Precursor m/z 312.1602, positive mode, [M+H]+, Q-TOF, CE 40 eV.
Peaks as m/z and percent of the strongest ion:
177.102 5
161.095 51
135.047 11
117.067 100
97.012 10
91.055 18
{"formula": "C19H21NO3", "smiles": "O=C(NC1(c2ccccc2)CCOCC1)c1occ2c1CCC2"}
